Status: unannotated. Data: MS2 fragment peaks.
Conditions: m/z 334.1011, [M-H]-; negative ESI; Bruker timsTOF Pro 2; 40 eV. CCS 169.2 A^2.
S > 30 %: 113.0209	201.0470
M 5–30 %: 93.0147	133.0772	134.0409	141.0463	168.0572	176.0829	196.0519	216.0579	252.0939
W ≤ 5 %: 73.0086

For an [M-H]- ion, the uncharged species has mass 334.1011 + 1.0073 = 335.1084 Da.
formula_candidates=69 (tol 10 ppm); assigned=C16H15F2N3O3; error=+0.7 ppm; rdbe=10
Explained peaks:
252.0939 C15H11FN3-, loss of CH3FO3
216.0579 C11H7FN3O-, loss of C5H7FO2
176.0829 C9H10N3O-, loss of C7H4F2O2
134.0409 C8H5FN-, loss of C8H9FN2O3
133.0772 C8H9N2-, loss of C8H5F2NO3
113.0209 C6H3F2-, loss of C10H11N3O3
93.0147 C6H2F-, loss of C10H12FN3O3
73.0086 C6H-, loss of C10H13F2N3O3
Substructures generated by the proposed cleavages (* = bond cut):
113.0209 *c1cccc(F)c1F
Identified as O=C(O)c1cn[nH]c1C1CCCCN1C(=O)c1cccc(F)c1F (molecular formula C16H15F2N3O3).
